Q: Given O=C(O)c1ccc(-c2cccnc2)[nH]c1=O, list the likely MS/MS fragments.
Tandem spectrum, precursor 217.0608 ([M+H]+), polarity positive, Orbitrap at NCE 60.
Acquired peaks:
(89.0383, 9) (104.0492, 4) (116.0492, 55) (117.0571, 3) (134.0598, 34) (142.0524, 38) [C9H6N2+] (143.0602, 100) [C9H7N2+] (144.0556, 2) (171.0553, 24) [C10H7N2O+] (199.0503, 3) [C11H7N2O2+]
